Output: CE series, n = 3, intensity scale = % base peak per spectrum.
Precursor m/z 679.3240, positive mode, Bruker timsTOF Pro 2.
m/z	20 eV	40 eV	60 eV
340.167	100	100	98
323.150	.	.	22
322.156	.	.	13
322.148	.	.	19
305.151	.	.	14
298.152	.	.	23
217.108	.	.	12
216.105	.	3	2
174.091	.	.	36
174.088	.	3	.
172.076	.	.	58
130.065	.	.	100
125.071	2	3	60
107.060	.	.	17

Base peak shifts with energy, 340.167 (C19H22N3O3+) first, then 130.065 (C9H8N+) at the top of the ramp.
Q: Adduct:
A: [2M+H]+
Q: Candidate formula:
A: C19H21N3O3
Q: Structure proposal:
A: CC(=O)N1CC(CCC(=O)Nc2cnccc2CO)c2ccccc21
